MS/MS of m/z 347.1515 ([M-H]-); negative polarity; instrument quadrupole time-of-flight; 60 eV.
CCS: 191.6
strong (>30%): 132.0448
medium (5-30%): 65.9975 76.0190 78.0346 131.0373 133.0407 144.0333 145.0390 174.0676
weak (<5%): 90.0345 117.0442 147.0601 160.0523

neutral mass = 348.1586
formula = C20H20N4O2
groups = nitrile, benzene ring, pyridine
smiles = CCc1nn(Cc2cc3ccccc3n(C)c2=O)c(=O)c(C#N)c1CC
